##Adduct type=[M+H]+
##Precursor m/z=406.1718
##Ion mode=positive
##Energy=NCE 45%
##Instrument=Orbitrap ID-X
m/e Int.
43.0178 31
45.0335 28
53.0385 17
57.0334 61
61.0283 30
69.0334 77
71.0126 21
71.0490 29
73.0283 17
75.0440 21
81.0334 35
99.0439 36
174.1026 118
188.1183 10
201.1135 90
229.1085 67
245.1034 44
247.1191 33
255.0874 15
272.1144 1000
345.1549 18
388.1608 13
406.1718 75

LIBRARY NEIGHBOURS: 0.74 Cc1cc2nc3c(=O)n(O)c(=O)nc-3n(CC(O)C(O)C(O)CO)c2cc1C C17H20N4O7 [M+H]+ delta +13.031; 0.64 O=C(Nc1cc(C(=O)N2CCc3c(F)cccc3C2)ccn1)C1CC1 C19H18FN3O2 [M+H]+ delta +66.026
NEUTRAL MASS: 405.1648
FORMULA: C18H23N5O6
CLASS: Organoheterocyclic compounds / Pteridines and derivatives
NP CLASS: Alkaloids / Pseudoalkaloids
SMILES: Cc1cc2nc3c(=O)[nH]c(=O)nc-3n(CC(O)C(O)C(O)CO)c2cc1N(C)C
NAME: Roseoflavin
MAIN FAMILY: Streptomycetaceae
